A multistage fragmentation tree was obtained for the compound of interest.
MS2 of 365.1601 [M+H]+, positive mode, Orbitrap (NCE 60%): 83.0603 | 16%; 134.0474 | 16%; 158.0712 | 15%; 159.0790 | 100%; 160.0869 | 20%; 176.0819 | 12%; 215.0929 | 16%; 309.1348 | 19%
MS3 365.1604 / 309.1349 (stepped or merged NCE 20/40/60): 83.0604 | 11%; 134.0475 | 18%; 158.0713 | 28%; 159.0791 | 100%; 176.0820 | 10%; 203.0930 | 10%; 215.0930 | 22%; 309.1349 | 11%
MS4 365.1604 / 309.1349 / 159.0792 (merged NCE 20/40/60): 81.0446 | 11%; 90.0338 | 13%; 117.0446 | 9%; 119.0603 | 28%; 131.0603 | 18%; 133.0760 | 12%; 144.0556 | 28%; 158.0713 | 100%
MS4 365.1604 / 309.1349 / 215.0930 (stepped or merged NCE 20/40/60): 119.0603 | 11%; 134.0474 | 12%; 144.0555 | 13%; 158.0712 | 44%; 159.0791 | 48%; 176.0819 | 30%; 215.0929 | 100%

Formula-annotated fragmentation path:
C20H21N4O3+, minus C3H4O gives C17H17N4O2+, minus C8H8NO2 gives C9H9N3+
C20H21N4O3+, minus C3H4O gives C17H17N4O2+, minus C6H6O gives C11H11N4O+
1. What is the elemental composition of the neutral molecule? C20H20N4O3
2. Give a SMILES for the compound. Cc1nccn1-c1ccnc(C(=O)NCCc2ccc3c(c2)OCCO3)c1
3. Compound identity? N-[2-(2,3-dihydro-1,4-benzodioxin-6-yl)ethyl]-4-(2-methyl-1H-imidazol-1-yl)pyridine-2-carboxamide
